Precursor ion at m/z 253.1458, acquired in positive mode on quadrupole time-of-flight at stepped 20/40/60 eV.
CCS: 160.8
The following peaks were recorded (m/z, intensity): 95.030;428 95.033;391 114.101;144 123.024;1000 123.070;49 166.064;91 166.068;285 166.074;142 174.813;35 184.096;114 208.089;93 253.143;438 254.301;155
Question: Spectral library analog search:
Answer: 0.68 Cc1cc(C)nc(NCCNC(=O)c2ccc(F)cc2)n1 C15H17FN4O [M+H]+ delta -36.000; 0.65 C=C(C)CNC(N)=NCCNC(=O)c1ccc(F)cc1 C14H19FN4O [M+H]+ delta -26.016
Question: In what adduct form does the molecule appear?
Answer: [M+H]+
Question: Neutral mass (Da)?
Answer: 252.1386
Question: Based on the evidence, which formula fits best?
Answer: C12H17FN4O
Question: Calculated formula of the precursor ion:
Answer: C12H18FN4O+
Question: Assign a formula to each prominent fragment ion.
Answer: 123.024 C7H4FO+, 114.101 C5H12N3+
Question: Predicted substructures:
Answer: amide; guanidine; benzene ring; aryl fluoride
Question: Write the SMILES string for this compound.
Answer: CCNC(N)=NCCNC(=O)c1ccc(F)cc1
